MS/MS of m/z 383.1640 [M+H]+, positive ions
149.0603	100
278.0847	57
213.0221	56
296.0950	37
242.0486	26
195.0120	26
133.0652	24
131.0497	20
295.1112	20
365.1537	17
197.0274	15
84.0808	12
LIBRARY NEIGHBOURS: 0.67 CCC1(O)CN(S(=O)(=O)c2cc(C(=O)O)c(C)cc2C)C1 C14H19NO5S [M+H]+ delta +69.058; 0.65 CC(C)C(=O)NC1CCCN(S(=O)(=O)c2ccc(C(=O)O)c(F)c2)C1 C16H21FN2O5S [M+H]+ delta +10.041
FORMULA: C18H26N2O5S
DIAGNOSTIC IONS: 84.0808 = tetrahydropyridinium (piperidine type)
SMILES: Cc1ccc(S(=O)(=O)N2CCCC(NC(=O)C(C)C)C2)c(C)c1C(=O)O
INSTRUMENT: Bruker timsTOF Pro 2
COLLISION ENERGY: 40 eV
CCS: 187.6
